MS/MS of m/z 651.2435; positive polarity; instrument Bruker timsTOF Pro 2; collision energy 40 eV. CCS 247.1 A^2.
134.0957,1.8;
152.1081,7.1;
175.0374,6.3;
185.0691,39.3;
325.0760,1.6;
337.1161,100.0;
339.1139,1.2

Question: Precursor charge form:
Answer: [2M+Na]+
Question: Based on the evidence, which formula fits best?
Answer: C17H18N2O4
Question: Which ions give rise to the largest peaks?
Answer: 337.1161 C17H18N2NaO4+, 185.0691 C9H10N2NaO+, 175.0374 C8H8NaO3+
Question: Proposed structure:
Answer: CCOc1ccc(C#N)cc1NC(=O)C1CC=CCC1C(=O)O
Question: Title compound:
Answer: 6-[(5-cyano-2-ethoxyphenyl)carbamoyl]cyclohex-3-ene-1-carboxylic acid
